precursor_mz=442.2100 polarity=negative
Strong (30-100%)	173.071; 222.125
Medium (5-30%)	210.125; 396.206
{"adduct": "[M+HCOO]-", "neutral_mass": "397.2114", "formula": "C21H27N5O3", "fragments": "396.206 C21H26N5O3-, 222.125 C11H16N3O2-, 210.125 C10H16N3O2-, 173.071 C10H9N2O-", "smiles": "CC(CNC(=O)N1CCC(NC(=O)C2CC2)CC1)c1nc(-c2ccccc2)no1", "instrument": "Bruker timsTOF Pro 2", "collision_energy": "20/40/60 eV combined", "ccs": "216.5"}
